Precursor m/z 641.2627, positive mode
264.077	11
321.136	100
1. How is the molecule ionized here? [2M+H]+
2. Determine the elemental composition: C18H16N4O2
3. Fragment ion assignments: 321.136 C18H17N4O2+; 264.077 C15H10N3O2+
4. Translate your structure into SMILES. C1CC1NC(=O)c1cccc(NC(=O)c2n[nH]c3ccccc23)c1
5. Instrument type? Bruker timsTOF Pro 2
6. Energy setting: 20 eV
7. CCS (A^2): 247.8
